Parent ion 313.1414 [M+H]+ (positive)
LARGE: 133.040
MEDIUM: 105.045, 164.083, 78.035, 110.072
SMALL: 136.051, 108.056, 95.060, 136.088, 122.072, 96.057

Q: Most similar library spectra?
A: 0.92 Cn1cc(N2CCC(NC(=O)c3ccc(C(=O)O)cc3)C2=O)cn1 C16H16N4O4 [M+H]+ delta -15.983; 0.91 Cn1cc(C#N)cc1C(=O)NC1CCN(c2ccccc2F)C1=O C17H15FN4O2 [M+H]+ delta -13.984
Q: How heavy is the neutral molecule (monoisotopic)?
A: 312.1335
Q: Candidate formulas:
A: C17H19F3O2 (+1.3 ppm), C15H16N6O2 (+2.1 ppm), C19H20O4 (-6.5 ppm), C16H25O2PS (+9.1 ppm), C13H26Cl2N2O2 (-9.6 ppm); 43 CHNOPSFCl formulas within 10 ppm
Q: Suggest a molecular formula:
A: C15H16N6O2
Q: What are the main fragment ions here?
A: 164.083 C8H10N3O+, 133.040 C7H5N2O+, 105.045 C6H5N2+
Q: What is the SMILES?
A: Cn1cc(N2CCC(NC(=O)c3cc(C#N)cn3C)C2=O)cn1
Q: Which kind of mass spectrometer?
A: Bruker timsTOF Pro 2
Q: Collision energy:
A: 40 eV
Q: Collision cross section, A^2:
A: 180.9
